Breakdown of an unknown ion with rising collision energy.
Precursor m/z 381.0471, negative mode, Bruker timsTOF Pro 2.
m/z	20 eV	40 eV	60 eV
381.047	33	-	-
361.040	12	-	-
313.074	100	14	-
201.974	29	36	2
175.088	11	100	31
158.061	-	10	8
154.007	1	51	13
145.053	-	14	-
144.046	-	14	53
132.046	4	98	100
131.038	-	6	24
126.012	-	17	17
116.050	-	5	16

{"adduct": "[M-H]-", "formula": "C17H16ClFN2O3S", "smiles": "O=C1Cc2ccccc2N1CCNS(=O)(=O)Cc1cc(Cl)ccc1F"}
